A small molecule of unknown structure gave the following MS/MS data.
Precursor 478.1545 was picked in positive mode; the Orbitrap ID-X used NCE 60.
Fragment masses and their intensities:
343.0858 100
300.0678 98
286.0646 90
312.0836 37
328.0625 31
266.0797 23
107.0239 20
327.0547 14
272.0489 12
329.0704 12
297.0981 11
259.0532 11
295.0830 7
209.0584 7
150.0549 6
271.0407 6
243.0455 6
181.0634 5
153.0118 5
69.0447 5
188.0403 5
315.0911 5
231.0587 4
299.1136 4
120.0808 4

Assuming [M+H]+, what neutral mass results? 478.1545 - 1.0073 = 477.1472 Da.
Filtering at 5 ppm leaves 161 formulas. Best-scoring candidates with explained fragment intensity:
C15H25FN9O4PS +0.1 ppm, 91%
C22H17F2N9O2 -0.2 ppm, 95%
C24H23N5O4S +0.3 ppm, 94%
C24H20F5N3O2 -0.7 ppm, 95%
C19H26F2N3O7P -0.9 ppm, 91%
Fragment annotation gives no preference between C24H23N5O4S and C22H17F2N9O2; C24H23N5O4S is the formula (+0.3 ppm, RDBE 16).
Observed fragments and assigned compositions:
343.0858 C16H15N4O3S+, loss of C8H9NO
329.0704 C15H13N4O3S+, loss of C9H11NO
327.0547 C15H11N4O3S+, loss of C9H13NO
297.0981 C15H13N4O3+, loss of C9H11NOS
295.0830 C15H11N4O3+, loss of C9H13NOS
Fragments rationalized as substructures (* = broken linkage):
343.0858 *CSc1nc(-c2ccccc2OC)nc2c1c(=O)n(C)c(=O)n2C
329.0704 *Sc1nc(-c2ccccc2OC)nc2c1c(=O)n(C)c(=O)n2C
327.0547 *Sc1nc(-c2ccccc2OC)nc2c1c(=O)n(C)c(=O)n2C
297.0981 *c1nc(-c2ccccc2OC)nc2c1c(=O)n(C)c(=O)n2C
Note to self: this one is COc1ccccc1-c1nc(SCC(=O)Nc2ccccc2C)c2c(=O)n(C)c(=O)n(C)c2n1, C24H23N5O4S.
